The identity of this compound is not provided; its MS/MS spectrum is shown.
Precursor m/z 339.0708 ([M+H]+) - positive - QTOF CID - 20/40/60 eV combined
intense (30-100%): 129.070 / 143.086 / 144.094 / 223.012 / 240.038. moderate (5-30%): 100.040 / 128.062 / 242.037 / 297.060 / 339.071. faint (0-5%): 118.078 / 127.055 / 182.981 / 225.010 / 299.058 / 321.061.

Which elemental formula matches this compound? C15H19BrN2O2
Propose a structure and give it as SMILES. CC(=O)NCC(=O)N1CCCC1c1ccc(Br)c(C)c1
